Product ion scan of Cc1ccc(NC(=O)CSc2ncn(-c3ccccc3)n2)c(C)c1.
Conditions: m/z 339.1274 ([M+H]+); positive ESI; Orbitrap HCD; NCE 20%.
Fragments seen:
strong (>30%): 218.0381 [C10H8N3OS+]
medium (5-30%): 190.0432 [C9H8N3S+] 208.0539 321.1165 [C18H17N4S+] 339.1268 [C18H19N4OS+]
weak (<5%): 178.0432 [C8H8N3S+]
